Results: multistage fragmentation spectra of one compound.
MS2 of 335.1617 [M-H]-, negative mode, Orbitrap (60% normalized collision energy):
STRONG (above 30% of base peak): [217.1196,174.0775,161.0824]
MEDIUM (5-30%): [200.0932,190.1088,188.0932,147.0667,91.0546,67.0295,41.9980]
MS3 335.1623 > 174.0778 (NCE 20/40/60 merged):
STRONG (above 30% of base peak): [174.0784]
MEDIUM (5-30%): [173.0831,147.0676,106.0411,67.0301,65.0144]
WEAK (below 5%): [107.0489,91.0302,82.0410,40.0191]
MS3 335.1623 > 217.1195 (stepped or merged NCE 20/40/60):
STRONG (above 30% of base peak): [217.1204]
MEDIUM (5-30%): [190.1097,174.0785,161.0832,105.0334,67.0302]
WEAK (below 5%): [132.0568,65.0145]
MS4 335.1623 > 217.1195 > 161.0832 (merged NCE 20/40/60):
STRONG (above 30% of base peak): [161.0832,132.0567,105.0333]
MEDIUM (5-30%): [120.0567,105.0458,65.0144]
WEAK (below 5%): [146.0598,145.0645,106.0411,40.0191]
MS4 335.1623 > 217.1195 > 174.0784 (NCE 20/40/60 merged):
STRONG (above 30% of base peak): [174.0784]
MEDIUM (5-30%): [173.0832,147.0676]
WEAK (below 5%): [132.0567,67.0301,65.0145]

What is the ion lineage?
C18H19N6O- -(C10H11NO)-> C8H8N5-
C18H19N6O- -(C8H6O)-> C10H13N6- -(C2H4N2)-> C8H9N4-
C18H19N6O- -(C8H6O)-> C10H13N6- -(C2H5N)-> C8H8N5-
FORMULA	C18H20N6O
SMILES	Cc1nc(NCCNC(=O)Cc2ccccc2)cc(-n2cccn2)n1
